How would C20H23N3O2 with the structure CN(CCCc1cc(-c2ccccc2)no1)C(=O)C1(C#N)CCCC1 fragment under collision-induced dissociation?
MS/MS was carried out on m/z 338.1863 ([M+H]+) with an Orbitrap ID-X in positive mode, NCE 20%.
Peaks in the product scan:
130.065   71
158.096   95
186.091   1000
338.186   461
